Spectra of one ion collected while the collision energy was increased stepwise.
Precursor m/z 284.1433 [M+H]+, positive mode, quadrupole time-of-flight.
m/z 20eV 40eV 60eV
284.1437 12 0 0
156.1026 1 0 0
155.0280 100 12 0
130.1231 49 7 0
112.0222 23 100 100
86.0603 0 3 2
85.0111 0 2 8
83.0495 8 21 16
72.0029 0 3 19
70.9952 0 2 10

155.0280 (C6H7N2OS+) rules the low-energy spectrum, and 112.0222 (C5H6NS+) rules the high-energy one.
FRAGMENTS: 155.0280 C6H7N2OS+; 130.1231 C7H16NO+; 112.0222 C5H6NS+; 83.0495 C5H7O+
FORMULA: C13H21N3O2S
SMILES: CCN(CC1CCOC1)C(=O)NCc1nc(C)cs1
